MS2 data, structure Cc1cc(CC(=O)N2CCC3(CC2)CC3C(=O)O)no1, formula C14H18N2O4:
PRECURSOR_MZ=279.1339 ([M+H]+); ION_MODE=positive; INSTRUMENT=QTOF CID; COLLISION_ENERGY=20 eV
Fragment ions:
abundant (>30%): 138.092 [C8H12NO+] 261.124 [C14H17N2O3+] 141.066 [C6H9N2O2+] 153.067 [C7H9N2O2+] 124.040 [C6H6NO2+] 121.065 [C8H9O+] 279.135 [C14H19N2O4+]
less abundant (5-30%): 156.102 [C8H14NO2+]
CCS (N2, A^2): 163.5
